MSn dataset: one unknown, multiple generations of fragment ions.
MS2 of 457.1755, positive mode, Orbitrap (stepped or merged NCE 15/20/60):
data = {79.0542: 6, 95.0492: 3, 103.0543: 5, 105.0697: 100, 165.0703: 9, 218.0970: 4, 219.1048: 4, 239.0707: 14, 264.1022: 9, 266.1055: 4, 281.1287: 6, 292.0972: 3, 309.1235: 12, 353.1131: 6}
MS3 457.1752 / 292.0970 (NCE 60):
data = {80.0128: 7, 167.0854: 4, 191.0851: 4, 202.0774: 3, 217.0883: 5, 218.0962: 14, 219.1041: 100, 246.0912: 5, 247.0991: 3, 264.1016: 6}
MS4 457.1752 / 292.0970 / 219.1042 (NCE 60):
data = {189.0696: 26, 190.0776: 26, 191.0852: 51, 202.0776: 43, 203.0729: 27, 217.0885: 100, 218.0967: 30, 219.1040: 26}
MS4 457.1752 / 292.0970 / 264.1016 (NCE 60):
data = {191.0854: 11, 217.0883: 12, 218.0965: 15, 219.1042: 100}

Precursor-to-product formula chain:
C27H25N2O5+, minus C9H11NO2 gives C18H14NO3+, minus C2HO3 gives C16H13N+
C27H25N2O5+, minus C9H11NO2 gives C18H14NO3+, minus CO gives C17H14NO2+
Note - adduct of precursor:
[M+H]+
Assigned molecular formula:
C27H24N2O5
What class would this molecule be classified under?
Benzenoids > Benzene and substituted derivatives > Biphenyls and derivatives
Suggested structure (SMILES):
Cc1noc(-c2ccc(-c3ccc(CC(=O)O)cc3)cc2)c1NC(=O)OC(C)c1ccccc1
